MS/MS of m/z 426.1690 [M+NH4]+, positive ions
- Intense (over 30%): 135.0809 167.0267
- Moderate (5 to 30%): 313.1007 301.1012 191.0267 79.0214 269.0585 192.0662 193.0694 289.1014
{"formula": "C21H25ClO6", "precursor_ion": "C21H29ClNO6+", "fragments": "313.1007 C19H18ClO2+; 301.1012 C18H18ClO2+; 191.0267 C11H8ClO+; 167.0267 C9H8ClO+; 135.0809 C9H11O+", "class": "Organic oxygen compounds > Organooxygen compounds > Carbohydrates and carbohydrate conjugates", "name": "Dapagliflozin", "smiles": "CCOc1ccc(Cc2cc(C3OC(CO)C(O)C(O)C3O)ccc2Cl)cc1", "instrument": "Orbitrap ID-X", "collision_energy": "NCE 20"}
